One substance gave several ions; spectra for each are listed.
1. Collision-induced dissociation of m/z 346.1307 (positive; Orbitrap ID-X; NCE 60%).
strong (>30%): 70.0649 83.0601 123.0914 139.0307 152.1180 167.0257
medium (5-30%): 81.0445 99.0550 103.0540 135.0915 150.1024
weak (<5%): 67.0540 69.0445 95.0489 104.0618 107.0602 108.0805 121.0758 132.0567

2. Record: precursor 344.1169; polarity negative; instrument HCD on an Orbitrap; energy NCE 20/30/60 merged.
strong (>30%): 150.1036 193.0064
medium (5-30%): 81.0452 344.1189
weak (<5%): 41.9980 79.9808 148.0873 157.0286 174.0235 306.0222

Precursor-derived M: 345.1234 from 346.1307 as [M+H]+, 345.1242 from 344.1169 as [M-H]-.
1. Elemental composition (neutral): C18H20ClN3O2
2. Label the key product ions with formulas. from the [M+H]+ precursor, 167.0257 C9H8ClO+, 152.1180 C8H14N3+, 123.0914 C7H11N2+, 83.0601 C4H7N2+, 70.0649 C4H8N+
3. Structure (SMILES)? c1cn[nH]c1C1CCCN(C(=O)Cc2cc(Cl)cc3c2OCC3)C1
